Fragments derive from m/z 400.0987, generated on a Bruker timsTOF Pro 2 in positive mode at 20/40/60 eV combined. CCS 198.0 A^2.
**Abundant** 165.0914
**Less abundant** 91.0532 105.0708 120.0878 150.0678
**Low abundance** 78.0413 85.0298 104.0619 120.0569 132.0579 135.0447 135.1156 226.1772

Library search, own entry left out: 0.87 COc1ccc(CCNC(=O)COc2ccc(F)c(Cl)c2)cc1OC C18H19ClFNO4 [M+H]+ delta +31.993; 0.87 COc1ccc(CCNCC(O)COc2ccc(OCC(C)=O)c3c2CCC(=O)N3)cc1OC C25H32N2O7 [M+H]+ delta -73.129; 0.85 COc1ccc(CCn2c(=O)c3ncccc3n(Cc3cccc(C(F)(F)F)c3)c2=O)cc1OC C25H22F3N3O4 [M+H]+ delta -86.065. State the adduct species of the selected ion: [M+H]+. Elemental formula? C18H22ClNO5S. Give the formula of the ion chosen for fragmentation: C18H23ClNO5S+. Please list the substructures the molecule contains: methoxy; sulfonamide; benzene ring; aryl chloride. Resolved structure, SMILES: CCOc1ccc(Cl)cc1S(=O)(=O)NCCc1ccc(OC)c(OC)c1.
